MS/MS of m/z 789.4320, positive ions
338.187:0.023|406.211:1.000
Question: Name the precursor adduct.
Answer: [2M+Na]+
Question: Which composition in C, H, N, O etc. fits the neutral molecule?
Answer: C22H29N3O3
Question: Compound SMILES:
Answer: CCOC(=O)N1CCCC(C(=O)N2CCC(c3c[nH]c4ccccc34)CC2)C1
Question: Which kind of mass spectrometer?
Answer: Bruker timsTOF Pro 2
Question: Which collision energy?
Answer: 60 eV
Question: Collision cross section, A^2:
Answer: 278.4
